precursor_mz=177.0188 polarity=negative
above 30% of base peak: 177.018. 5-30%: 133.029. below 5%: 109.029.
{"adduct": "[M-H]-", "formula": "C9H6O4", "np_class": "Shikimates and Phenylpropanoids; Coumarins; Simple coumarins", "name": "5,7-Dihydroxycoumarin", "smiles": "O=c1ccc2c(O)cc(O)cc2o1", "reported_from": "Haplophyllum dauricum", "instrument": "Orbitrap ID-X", "collision_energy": "20% (normalized)"}
